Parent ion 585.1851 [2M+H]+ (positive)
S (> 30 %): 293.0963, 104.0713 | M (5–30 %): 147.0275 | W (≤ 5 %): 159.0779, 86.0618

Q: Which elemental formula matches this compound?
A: C14H16N2O3S
Q: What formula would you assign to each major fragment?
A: 147.0275 C9H7S+, 104.0713 C4H10NO2+
Q: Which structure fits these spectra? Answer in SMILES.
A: O=C(NCc1cc2ccccc2s1)NC1COCC1O
Q: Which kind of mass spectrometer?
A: Bruker timsTOF Pro 2
Q: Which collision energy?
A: 40 eV
Q: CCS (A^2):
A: 229.6
